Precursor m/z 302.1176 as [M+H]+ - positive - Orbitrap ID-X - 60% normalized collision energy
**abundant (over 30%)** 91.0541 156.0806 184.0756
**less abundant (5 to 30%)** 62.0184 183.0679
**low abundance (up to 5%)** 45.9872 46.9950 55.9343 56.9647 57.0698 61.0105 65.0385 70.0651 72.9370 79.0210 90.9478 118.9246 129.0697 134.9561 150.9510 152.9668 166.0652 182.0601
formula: C20H15NO2
rdbe: 14
smiles: O=C(Cc1ccccc1)Nc1ccc2c(c1)oc1ccccc12
